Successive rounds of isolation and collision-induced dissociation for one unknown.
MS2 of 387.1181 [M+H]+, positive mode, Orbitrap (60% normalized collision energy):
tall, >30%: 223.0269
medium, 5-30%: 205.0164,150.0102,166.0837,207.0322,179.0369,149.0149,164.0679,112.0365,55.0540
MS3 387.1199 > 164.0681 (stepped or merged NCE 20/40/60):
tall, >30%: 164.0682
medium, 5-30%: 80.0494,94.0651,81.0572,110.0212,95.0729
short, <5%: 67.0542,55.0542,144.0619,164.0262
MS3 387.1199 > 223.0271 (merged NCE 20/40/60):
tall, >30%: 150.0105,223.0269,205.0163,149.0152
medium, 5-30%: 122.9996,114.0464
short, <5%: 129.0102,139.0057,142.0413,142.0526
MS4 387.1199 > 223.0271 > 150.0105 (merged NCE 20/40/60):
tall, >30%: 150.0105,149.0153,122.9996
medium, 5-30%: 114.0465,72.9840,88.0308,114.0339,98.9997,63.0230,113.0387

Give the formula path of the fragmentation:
C17H19ClF3N4O+ -(C10H10ClN3O)-> C7H9F3N+
{"formula": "C17H18ClF3N4O", "smiles": "O=C(NCC1CCN(CC(F)(F)F)C1)c1cc(-c2ccccc2Cl)n[nH]1"}
